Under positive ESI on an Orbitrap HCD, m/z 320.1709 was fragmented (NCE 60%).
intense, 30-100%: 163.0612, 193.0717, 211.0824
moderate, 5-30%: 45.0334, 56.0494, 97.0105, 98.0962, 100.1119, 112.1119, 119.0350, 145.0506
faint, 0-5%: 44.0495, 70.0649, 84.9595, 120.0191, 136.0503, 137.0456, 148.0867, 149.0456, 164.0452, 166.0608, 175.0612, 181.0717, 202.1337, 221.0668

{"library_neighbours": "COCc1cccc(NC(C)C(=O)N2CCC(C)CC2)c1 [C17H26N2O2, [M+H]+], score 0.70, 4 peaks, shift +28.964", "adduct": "[M+H]+", "candidate_formulas": "C11H25F3N3O2P (-0.1 ppm), C15H29NO2S2 (-1.1 ppm), C10H21F4N5O2 (+1.5 ppm), C13H23F2N5S (-1.9 ppm), C15H21N5O3 (-2.6 ppm); 10 CHNOPSFCl formulas within 5 ppm", "formula": "C15H21N5O3", "smiles": "CC1CCN(C(=O)Cn2cnc3c(cnn3CCO)c2=O)CC1"}
